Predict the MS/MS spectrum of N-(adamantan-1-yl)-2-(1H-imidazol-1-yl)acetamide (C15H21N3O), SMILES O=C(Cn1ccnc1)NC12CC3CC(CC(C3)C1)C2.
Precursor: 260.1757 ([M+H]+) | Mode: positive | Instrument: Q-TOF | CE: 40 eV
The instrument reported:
<69.0453, 4>
<79.0550, 4>
<93.0705, 7>
<107.0862, 7>
<126.0670, 4>
<135.1174, 100>
<150.1282, 5>
<260.1763, 63>
CCS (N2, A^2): 170.4
